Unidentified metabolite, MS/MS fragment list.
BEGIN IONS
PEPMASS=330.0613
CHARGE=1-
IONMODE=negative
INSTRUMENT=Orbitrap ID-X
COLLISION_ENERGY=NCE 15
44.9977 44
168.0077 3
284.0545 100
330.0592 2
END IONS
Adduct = [M+HCOO]-
Fragments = 284.0545 C10H11ClN5O3-; 168.0077 C5H3ClN5-
Formula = C10H12ClN5O3
Class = Nucleosides, nucleotides, and analogues > Purine nucleosides > Purine 2-deoxyribonucleosides
Groups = alcohol, imidazole, pyrimidine, aryl chloride
Smiles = Nc1nc(Cl)nc2c1ncn2C1CC(O)C(CO)O1
Name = Cladribine
